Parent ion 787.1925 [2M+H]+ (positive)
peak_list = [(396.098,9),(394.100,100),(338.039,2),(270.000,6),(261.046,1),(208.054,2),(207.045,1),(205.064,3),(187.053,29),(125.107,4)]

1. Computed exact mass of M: 393.0929
2. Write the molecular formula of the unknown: C16H19N5O3S2
3. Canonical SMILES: COc1cccc(-c2nsc(NS(=O)(=O)c3cn(CC(C)C)cn3)n2)c1
4. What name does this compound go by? N-[3-(3-methoxyphenyl)-1,2,4-thiadiazol-5-yl]-1-(2-methylpropyl)-1H-imidazole-4-sulfonamide
5. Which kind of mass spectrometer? Bruker timsTOF Pro 2
6. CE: 20/40/60 eV combined
7. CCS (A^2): 275.2
